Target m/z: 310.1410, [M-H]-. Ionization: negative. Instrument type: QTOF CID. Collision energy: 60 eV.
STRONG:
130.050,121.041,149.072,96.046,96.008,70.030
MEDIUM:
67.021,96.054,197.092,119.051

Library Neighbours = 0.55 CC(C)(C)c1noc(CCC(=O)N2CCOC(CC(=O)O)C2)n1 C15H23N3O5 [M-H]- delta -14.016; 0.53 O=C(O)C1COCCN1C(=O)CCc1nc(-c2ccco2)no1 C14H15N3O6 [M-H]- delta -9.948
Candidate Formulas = C14H21N3O5 (+0.5 ppm), C14H24ClF2NO2 (+6.1 ppm), C12H18FN7O2 (-7.5 ppm), C8H19F2N9S (+9.8 ppm); 29 CHNOPSFCl formulas within 10 ppm
Formula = C14H21N3O5
Groups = carboxylic acid, amide, morpholine
Smiles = CC(C)(C)c1noc(CCC(=O)N2CCOCC2C(=O)O)n1
Name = 4-[3-(3-tert-butyl-1,2,4-oxadiazol-5-yl)propanoyl]morpholine-3-carboxylic acid
